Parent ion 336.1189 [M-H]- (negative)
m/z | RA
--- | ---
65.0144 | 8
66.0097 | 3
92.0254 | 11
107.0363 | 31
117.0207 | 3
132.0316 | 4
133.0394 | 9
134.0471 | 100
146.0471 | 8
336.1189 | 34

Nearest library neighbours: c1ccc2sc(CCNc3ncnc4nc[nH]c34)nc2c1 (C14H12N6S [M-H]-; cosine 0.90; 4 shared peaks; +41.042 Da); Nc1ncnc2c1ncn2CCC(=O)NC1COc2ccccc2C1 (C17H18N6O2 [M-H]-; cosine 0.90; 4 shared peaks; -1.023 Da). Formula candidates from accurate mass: C10H19F4N3O5 (+0.3 ppm), C14H14F3N7 (-0.3 ppm), C14H25FNO3PS (-4.5 ppm); 29 CHNOPSFCl formulas within 5 ppm. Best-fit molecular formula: C14H14F3N7. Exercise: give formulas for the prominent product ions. 146.0471 C6H4N5-; 134.0471 C5H4N5-; 133.0394 C5H3N5-; 132.0316 C5H2N5-; 117.0207 C5HN4-. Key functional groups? imidazole, pyrimidine, trifluoromethyl. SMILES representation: FC(F)(F)c1nc(CNc2ncnc3nc[nH]c23)c2n1CCCC2. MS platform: Orbitrap ID-X, MSn scans merged into one pseudo-MS2. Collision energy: merged NCE 20/40/45/60.
